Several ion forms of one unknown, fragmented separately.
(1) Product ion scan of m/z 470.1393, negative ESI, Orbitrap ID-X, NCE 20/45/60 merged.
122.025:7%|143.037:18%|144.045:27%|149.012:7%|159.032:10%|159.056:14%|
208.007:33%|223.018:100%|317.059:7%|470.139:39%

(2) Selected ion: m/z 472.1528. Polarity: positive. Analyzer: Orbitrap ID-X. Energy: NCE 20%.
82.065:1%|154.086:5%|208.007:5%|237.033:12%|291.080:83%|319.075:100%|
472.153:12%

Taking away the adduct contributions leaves 471.1466 from 470.1393 as [M-H]-; 471.1455 from 472.1528 as [M+H]+.
{"formula": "C23H25N3O6S", "fragments": "from the [M+H]+ precursor, 319.075 C15H15N2O4S+; 291.080 C14H15N2O3S+; 237.033 C10H9N2O3S+; 208.007 C9H6NO3S+; 154.086 C8H12NO2+", "smiles": "COc1ccc(NC(=O)C2CCN(S(=O)(=O)c3ccc4[nH]c(=O)ccc4c3)CC2)c(OC)c1"}
